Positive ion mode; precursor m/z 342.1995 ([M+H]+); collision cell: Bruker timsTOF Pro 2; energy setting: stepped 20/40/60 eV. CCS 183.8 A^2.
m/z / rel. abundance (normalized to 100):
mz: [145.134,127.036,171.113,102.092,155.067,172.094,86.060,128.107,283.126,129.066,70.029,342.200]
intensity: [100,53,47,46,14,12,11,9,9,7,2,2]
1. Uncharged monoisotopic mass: 341.1915
2. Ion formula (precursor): C17H26F2N3O2+
3. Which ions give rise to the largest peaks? 171.113 C8H15N2O2+, 145.134 C7H17N2O+, 127.036 C7H5F2+
4. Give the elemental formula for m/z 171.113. C8H15N2O2+
5. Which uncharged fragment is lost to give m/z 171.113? C9H11F2N
6. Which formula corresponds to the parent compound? C17H25F2N3O2
7. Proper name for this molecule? 3-({[1-(2,5-difluorophenyl)propyl]carbamoyl}amino)-N-(propan-2-yl)butanamide
8. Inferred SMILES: CCC(NC(=O)NC(C)CC(=O)NC(C)C)c1cc(F)ccc1F
